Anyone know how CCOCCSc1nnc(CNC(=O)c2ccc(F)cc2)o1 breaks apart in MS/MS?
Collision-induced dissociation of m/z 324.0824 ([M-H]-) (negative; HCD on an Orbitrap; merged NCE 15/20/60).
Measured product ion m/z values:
strong (>30%): 41.998 173.038
medium (5-30%): 43.018 105.037 141.010 324.080
weak (<5%): 41.003 266.072
